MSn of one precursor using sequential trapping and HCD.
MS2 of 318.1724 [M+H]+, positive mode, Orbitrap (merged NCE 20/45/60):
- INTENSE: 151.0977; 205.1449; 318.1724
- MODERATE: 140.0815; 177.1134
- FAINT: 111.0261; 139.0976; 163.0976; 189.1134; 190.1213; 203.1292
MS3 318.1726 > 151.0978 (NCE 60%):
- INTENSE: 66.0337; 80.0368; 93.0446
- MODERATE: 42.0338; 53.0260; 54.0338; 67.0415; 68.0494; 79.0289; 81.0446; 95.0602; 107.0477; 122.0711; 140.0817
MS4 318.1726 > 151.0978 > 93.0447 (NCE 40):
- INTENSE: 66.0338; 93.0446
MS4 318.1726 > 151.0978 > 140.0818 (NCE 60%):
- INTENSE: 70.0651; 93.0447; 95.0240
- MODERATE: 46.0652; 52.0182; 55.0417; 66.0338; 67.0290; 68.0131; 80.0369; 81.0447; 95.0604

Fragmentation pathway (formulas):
C16H21FN5O+ -(C9H10FNO)-> C7H11N4+ -(C2H6N2)-> C5H5N2+
- Anyone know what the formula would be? C16H20FN5O
- Identify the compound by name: 2-(3-{[(5-fluoropyridin-2-yl)oxy]methyl}pyrrolidin-1-yl)-N,N-dimethylpyrimidin-4-amine
- Predicted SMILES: CN(C)c1ccnc(N2CCC(COc3ccc(F)cn3)C2)n1
